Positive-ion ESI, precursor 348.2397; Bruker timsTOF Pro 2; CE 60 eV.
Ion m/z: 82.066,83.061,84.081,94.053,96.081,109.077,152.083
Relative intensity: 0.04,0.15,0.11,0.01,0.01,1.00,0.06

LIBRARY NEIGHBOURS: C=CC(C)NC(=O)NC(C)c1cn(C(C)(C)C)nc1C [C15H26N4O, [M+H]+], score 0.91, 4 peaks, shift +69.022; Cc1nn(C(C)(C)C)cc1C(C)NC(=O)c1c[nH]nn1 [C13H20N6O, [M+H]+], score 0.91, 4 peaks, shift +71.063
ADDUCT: [M+H]+
NEUTRAL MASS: 347.2321
CANDIDATE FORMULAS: C18H29N5O2 (+0.9 ppm), C13H30ClN9 (+3.3 ppm), C16H34N3O3P (-3.9 ppm), C15H33N5O2S (-8.8 ppm); 12 CHNOPSFCl formulas within 10 ppm
FORMULA: C18H29N5O2
RDBE: 7
SMILES: Cc1nn(C(C)(C)C)cc1C(C)NC(=O)N1CC(=O)N(CC2CC2)C1
